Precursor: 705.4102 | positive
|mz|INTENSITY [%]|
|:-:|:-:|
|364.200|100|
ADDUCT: [2M+Na]+
FORMULA: C20H27N3O2
FRAGMENTS: 364.200 C20H27N3NaO2+
INSTRUMENT: Bruker timsTOF Pro 2
COLLISION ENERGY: 60 eV
CCS: 268.3
